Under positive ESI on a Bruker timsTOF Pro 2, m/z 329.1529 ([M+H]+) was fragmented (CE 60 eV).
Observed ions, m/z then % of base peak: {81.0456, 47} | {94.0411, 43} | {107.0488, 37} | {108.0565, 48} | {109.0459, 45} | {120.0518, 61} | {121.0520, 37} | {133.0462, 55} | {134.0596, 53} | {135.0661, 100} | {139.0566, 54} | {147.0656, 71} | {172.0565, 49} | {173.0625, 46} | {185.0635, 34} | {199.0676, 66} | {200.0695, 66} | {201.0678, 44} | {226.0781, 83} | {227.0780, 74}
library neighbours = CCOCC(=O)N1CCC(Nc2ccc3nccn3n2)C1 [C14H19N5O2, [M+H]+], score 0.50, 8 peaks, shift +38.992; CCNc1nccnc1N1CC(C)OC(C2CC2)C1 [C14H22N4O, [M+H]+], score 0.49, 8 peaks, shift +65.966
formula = C16H17FN6O
fragments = 139.0566 C8H8FO+, 133.0462 C9H6F+, 109.0459 C7H6F+, 107.0488 C7H7O+
diagnostic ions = 109.0459 = fluorobenzyl
groups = methoxy; benzene ring; pyrrolidine; pyrimidine; aryl fluoride
smiles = n1cnc2c(nnn2C)c1N1CCC(c2ccc(OC)c(F)c2)C1
